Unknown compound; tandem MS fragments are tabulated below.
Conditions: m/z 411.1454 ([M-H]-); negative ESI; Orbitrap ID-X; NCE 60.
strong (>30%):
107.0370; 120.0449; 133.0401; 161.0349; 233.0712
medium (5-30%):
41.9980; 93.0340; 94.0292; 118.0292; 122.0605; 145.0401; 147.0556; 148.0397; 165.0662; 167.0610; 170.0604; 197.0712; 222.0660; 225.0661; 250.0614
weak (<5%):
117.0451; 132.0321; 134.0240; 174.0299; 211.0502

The [M-H]- assignment implies a neutral mass of 411.1454 + 1.0073 = 412.1527 Da.
Accurate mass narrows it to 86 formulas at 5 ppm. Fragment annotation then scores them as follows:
C19H21ClN8O 0.0 ppm, 100%
C18H21N8O2P +0.4 ppm, 100%
C24H20N4O3 -2.1 ppm, 100%
Equal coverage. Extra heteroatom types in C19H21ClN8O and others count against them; C24H20N4O3 stands (-2.1 ppm, RDBE 17).
Identify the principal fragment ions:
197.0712 C12H9N2O-, loss of C12H10N2O2
161.0349 C8H5N2O2-, loss of C16H14N2O
147.0556 C8H7N2O-, loss of C16H12N2O2
133.0401 C7H5N2O-, loss of C17H14N2O2
120.0449 C7H6NO-, loss of C17H13N3O2
So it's O=C(CN1C(=O)c2cccnc2Oc2ccccc21)NCCc1c[nH]c2ccccc12, which fits C24H20N4O3.
